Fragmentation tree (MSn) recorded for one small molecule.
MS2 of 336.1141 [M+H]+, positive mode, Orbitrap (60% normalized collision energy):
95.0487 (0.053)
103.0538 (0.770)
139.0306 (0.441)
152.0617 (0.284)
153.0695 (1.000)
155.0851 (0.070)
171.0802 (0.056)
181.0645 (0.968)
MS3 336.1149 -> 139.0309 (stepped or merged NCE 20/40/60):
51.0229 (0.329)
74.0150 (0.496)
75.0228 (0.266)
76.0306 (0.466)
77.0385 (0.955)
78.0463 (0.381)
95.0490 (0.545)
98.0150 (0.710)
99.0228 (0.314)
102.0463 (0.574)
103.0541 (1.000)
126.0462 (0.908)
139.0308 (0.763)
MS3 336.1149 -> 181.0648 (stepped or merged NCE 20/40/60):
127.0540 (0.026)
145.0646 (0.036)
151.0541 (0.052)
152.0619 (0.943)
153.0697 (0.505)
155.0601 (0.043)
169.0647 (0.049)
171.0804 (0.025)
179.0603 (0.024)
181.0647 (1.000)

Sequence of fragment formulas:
C21H19ClNO+ -(C13H11NO)-> C8H8Cl+
C21H19ClNO+ -(C8H10ClN)-> C13H9O+
1. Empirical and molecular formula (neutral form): C21H18ClNO
2. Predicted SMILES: O=C(NCCc1cccc(Cl)c1)c1ccc(-c2ccccc2)cc1
